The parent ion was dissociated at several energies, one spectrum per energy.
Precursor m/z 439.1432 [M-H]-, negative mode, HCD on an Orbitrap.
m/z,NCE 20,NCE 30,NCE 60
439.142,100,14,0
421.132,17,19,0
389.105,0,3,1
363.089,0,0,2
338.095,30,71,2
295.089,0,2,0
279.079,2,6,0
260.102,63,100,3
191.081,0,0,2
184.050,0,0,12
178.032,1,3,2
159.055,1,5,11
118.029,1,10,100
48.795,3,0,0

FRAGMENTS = 421.132 C22H21N4O3S-
FORMULA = C22H24N4O4S
SMILES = COCCNC(=O)c1c(NC(=O)c2cc(-c3ccccc3O)n[nH]2)sc2c1CCCC2
